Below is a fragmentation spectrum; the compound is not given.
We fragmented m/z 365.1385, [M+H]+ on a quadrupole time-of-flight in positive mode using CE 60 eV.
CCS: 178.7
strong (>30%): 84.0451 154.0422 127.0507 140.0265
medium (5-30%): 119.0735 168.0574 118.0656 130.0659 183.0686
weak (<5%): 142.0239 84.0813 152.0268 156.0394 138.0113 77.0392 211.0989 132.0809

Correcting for [M+H]+, the parent compound comes out at 365.1385 - 1.0073 = 364.1312 Da.
Elemental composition C17H21ClN4O3 (+2.8 ppm, RDBE 9), picked from 110 formulas within 10 ppm.
Key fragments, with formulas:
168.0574 C9H11ClN+, loss of C8H11N3O3
154.0422 C8H9ClN+, loss of C9H13N3O3
140.0265 C7H7ClN+, loss of C10H15N3O3
127.0507 C5H7N2O2+, loss of C12H15ClN2O
119.0735 C8H9N+, loss of C9H13ClN3O3
118.0656 C8H8N+, loss of C9H14ClN3O3
84.0451 C4H6NO+, loss of C13H16ClN3O2
Interpreted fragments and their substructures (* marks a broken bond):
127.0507 *CN1CCC(=O)NC1=O
Answer: 1-{2-[4-(2-chlorophenyl)-1,4-diazepan-1-yl]-2-oxoethyl}-1,3-diazinane-2,4-dione; C17H21ClN4O3; O=C1CCN(CC(=O)N2CCCN(c3ccccc3Cl)CC2)C(=O)N1
